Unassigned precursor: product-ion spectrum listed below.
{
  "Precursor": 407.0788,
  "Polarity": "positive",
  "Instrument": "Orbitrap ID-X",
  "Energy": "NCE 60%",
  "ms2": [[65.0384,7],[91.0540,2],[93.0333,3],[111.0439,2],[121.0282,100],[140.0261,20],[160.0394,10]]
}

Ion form [M+H]+; neutral M computed as 407.0788 - 1.0073 = 406.0715.
Formula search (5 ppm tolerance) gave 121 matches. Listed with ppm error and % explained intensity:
C20H11FN4O5 +0.4 ppm, 100%
C21H15N2O5P -0.8 ppm, 100%
C17H16Cl2N6O2 +0.8 ppm, 100%
C22H15ClN2O4 -1.3 ppm, 100%
C16H10N10O2S +1.6 ppm, 100%
No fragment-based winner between C22H15ClN2O4 and C20H11FN4O5; C22H15ClN2O4 is assigned (-1.3 ppm, RDBE 16).
Major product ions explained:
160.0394 C9H6NO2+, loss of C13H10ClNO2
140.0261 C7H7ClN+, loss of C15H9NO4
121.0282 C7H5O2+, loss of C15H11ClN2O2
93.0333 C6H5O+, loss of C16H11ClN2O3
65.0384 C5H5+, loss of C17H11ClN2O4
The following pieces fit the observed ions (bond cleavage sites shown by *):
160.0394 *CN1C(=O)c2ccccc2C1=O
140.0261 *Cc1cc(Cl)ccc1N*
121.0282 *C(=O)c1ccccc1O
93.0333 *c1ccccc1O
Pretty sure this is CPPHA, C22H15ClN2O4, SMILES C(=O)(Nc1ccc(Cl)cc1CN1C(=O)c2ccccc2C1=O)c1ccccc1O.
